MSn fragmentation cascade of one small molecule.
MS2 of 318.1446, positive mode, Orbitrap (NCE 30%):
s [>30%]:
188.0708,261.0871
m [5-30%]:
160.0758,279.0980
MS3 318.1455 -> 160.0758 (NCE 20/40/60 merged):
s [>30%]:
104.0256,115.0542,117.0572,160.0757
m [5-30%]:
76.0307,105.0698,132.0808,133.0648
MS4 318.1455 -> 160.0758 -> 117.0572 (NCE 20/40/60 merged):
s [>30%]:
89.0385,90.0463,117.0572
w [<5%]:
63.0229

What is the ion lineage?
C16H20N3O4+ -(C6H10N2O3)-> C10H10NO+ -(C2H3O)-> C8H7N+
Question: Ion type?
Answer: [M+H]+
Question: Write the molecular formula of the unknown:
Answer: C16H19N3O4
Question: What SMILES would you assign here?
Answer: NC(=O)C1CN(C(=O)c2ccc(C(=O)NC3CC3)cc2)CCO1
Question: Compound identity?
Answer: 4-[4-(cyclopropylcarbamoyl)benzoyl]morpholine-2-carboxamide
